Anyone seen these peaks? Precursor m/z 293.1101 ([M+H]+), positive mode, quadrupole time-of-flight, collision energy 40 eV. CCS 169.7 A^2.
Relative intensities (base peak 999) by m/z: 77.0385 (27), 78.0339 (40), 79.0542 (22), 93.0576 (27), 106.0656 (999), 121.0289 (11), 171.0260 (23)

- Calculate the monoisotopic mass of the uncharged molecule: 292.1023
- Formula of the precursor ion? C15H15F2N2O2+
- Peak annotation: 106.0656 C7H8N+, 78.0339 C5H4N+
- formula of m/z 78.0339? C5H4N+
- What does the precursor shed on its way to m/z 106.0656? C8H7F2NO2
- Any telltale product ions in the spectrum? 77.0385 = phenyl
- Empirical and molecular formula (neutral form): C15H14F2N2O2
- Calc. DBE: 9
- Can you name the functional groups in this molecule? amide, benzene ring, pyridine
- Library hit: 4-(difluoromethoxy)-N-[2-(pyridin-3-yl)ethyl]benzamide
- Compound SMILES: O=C(NCCc1cccnc1)c1ccc(OC(F)F)cc1
